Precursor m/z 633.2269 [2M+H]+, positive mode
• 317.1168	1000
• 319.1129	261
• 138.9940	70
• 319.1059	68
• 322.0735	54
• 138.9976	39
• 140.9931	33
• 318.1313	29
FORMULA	C16H17ClN4O
PRECURSOR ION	C32H35Cl2N8O2+
FRAGMENTS	317.1168 C16H18ClN4O+; 138.9940 C7H4ClO+
RDBE	10
GROUPS	amide; benzene ring; aryl chloride
SMILES	C1CCN(C(=O)c2ccccc2Cl)CCN1c1cnccn1
NAME	1-(2-chlorobenzoyl)-4-(pyrazin-2-yl)-1,4-diazepane
INSTRUMENT	Bruker timsTOF Pro 2
COLLISION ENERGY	40 eV
CCS	232.2
